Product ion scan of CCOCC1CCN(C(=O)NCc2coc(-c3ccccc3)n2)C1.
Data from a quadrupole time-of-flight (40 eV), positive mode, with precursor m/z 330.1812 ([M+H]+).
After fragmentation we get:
strong (>30%): 103.0549 158.0607 [C10H8NO+] 130.0659 [C9H8N+]
medium (5-30%): 84.0813 [C5H10N+] 130.1234 [C7H16NO+] 128.0716 [C6H10NO2+] 112.0764 [C6H10NO+]
weak (<5%): 83.0494 [C5H7O+]
